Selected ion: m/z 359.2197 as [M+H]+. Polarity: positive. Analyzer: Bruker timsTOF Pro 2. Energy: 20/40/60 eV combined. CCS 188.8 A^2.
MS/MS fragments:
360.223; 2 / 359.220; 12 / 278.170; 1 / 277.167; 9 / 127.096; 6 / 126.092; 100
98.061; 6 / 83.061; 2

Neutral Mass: 358.2117
Fragments: 277.167 C14H21N4O2+, 126.092 C7H12NO+, 98.061 C5H8NO+
Formula: C18H26N6O2
Groups: amide, tertiary amine, morpholine, imidazole, pyrazole
Smiles: CCN1CCOC(CNC(=O)c2cc(C3CC3)[nH]n2)C1c1nccn1C
